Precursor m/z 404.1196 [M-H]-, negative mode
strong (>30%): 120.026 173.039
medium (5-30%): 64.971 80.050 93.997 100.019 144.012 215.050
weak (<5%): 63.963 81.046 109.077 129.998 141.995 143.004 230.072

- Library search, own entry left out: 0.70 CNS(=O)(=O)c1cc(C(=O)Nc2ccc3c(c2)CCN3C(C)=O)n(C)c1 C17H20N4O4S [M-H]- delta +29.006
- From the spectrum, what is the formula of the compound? C18H20FN5O3S
- Which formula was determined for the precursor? C18H19FN5O3S-
- Assigned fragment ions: 173.039 C6H9N2O2S-; 144.012 C5H6NO2S-; 120.026 C7H3FN-; 93.997 CH4NO2S-; 80.050 C5H6N-
- Connectivity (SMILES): C(=O)(NC(c1cccc(F)c1)c1nccn1C)c1cc(S(=O)(=O)NC)cn1C
- Instrument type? Bruker timsTOF Pro 2
- Which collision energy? 40 eV
- CCS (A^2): 199.0
